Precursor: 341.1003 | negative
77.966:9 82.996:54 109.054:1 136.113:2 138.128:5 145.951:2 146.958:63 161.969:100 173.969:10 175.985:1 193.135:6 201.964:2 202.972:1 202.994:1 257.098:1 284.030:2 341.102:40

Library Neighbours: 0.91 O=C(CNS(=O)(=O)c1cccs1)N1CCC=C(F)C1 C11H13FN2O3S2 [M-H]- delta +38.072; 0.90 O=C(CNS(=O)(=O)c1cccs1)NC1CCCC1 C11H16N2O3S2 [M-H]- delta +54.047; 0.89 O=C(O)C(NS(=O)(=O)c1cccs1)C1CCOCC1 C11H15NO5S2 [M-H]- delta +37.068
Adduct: [M-H]-
Candidate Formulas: C15H22N2O3S2 (+1.1 ppm), C17H23ClO3S (+5.7 ppm), C15H25ClF2S2 (+6.3 ppm), C13H11FN10O (-7.5 ppm), C8H14ClF3N10 (+9.4 ppm); 83 CHNOPSFCl formulas within 10 ppm
Formula: C15H22N2O3S2
Precursor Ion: C15H21N2O3S2-
Rdbe: 6
Groups: amide; sulfonamide; thiophene
Smiles: CC(C)(C)C1=CCN(C(=O)CNS(=O)(=O)c2cccs2)CC1
Instrument: Bruker timsTOF Pro 2
Collision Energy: 40 eV
Ccs: 184.0
